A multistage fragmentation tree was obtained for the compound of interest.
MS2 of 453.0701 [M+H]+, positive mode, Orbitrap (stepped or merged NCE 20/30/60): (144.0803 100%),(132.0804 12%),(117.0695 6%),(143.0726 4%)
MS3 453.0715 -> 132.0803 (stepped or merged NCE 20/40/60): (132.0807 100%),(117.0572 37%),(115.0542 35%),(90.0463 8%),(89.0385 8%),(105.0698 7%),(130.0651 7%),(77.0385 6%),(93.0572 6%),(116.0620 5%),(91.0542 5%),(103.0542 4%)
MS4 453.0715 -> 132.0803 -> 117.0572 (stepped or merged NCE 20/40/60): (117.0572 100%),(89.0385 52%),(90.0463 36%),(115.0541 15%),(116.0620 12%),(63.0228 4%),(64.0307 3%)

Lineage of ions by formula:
C20H22ClN2O4S2+ -(C11H12ClNO4S2)-> C9H10N+ -(CH3)-> C8H7N+
1. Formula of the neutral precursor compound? C20H21ClN2O4S2
2. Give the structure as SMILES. O=S1(=O)CC(NCCc2c[nH]c3ccccc23)C(S(=O)(=O)c2ccc(Cl)cc2)C1
